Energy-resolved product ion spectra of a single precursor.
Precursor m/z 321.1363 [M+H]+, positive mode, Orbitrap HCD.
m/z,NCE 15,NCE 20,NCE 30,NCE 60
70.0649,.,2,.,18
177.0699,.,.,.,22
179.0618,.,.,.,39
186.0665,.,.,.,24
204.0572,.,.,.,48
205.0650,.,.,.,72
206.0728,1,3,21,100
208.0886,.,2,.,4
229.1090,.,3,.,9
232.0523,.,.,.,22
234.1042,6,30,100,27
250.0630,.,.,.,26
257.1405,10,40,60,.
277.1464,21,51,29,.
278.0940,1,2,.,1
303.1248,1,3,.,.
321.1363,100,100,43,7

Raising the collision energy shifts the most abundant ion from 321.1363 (C15H18FN4O3+) to 206.0728 (C10H9FN3O+).
Empirical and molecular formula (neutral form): C15H17FN4O3. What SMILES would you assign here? CCn1cc(C(=O)O)c(=O)c2cc(F)c(N3CCNCC3)nc21. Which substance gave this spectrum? enoxacin.
